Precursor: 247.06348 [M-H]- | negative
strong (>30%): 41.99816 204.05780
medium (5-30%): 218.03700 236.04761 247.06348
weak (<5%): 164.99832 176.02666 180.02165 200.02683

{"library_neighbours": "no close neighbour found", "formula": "C13H13ClN2O", "fragments": "218.03700 C12H9ClNO-; 204.05780 C12H11ClN-; 41.99816 CNO-", "diagnostic_ions": "41.99816 = cyanate", "class": "Organoheterocyclic compounds > Indoles and derivatives > Carbazoles", "smiles": "NC(=O)C1CCCc2c1[nH]c1ccc(Cl)cc21", "instrument": "Orbitrap ID-X", "collision_energy": "NCE 30"}
